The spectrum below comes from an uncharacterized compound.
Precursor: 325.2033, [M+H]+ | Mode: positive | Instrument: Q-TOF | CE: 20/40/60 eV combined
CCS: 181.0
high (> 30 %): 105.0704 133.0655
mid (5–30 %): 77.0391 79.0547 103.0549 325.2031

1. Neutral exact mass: 324.1950
2. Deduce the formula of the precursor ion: C19H25N4O+
3. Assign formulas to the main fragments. 133.0655 C9H9O+, 105.0704 C8H9+, 103.0549 C8H7+
4. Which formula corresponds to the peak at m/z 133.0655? C9H9O+
5. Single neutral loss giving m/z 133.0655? C10H16N4
6. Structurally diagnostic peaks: 77.0391 = phenyl
7. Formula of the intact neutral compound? C19H24N4O
8. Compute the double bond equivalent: 10
9. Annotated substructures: amide; benzene ring; piperidine
10. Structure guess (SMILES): Cc1ccc(C(=O)N2CCC(c3n[nH]c(C4CC4)n3)CC2)c(C)c1
